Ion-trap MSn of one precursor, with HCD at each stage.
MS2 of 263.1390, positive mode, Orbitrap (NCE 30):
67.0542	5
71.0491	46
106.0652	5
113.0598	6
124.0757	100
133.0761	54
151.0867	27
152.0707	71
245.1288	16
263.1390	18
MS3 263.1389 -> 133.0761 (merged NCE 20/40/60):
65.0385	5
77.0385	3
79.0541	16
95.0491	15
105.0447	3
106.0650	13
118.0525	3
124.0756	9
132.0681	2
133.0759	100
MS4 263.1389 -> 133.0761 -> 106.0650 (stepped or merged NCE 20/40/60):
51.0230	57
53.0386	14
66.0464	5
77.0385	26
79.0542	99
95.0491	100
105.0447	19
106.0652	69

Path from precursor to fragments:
C14H19N2O3+ -(C6H10O3)-> C8H9N2+ -(CHN)-> C7H8N+
ADDUCT	[M+H]+
FORMULA	C14H18N2O3
SMILES	Cc1cc(C)nc(C(=O)NC2CC(CC(=O)O)C2)c1
NAME	2-[3-(4,6-dimethylpyridine-2-amido)cyclobutyl]acetic acid
